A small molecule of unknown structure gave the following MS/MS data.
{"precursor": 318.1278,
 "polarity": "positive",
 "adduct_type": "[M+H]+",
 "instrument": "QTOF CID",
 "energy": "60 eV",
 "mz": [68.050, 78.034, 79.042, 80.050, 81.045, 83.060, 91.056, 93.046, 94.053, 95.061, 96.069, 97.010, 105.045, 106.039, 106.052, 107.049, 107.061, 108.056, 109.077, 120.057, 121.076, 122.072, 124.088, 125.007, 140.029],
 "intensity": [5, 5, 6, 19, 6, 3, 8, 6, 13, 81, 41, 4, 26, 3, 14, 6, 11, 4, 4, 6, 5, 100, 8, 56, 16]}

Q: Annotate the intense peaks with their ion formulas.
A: 125.007 C6H5OS+, 122.072 C6H8N3+, 95.061 C5H7N2+
Q: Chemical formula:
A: C16H19N3O2S
Q: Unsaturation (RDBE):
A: 9
Q: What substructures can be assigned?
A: amide, thioether, benzene ring, pyrazole
Q: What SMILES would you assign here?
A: CSc1ccc(OC(C)C(=O)N2CCc3[nH]ncc3C2)cc1
